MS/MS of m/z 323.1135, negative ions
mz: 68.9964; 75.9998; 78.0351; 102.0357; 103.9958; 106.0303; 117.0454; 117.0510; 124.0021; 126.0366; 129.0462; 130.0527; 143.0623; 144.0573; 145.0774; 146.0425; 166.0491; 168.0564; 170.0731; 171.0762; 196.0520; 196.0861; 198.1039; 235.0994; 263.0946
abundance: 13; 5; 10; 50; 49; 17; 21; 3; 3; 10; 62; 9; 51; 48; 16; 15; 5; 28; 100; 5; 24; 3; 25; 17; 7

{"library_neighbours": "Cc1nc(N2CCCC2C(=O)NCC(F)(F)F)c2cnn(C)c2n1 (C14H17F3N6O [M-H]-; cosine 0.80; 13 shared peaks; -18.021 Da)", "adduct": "[M-H]-", "formula": "C15H15F3N4O", "fragments": "198.1039 C12H12N3-, 196.0520 C11H6N3O-, 168.0564 C10H6N3-, 144.0573 C8H6N3-, 129.0462 C8H5N2-, 106.0303 C6H4NO-, 103.9958 C3F2NO-, 102.0357 C4H5FNO-", "smiles": "c1ccc2ncc(N3CCCC3C(=O)NCC(F)(F)F)nc2c1", "instrument": "Bruker timsTOF Pro 2", "collision_energy": "40 eV", "ccs": "172.4"}
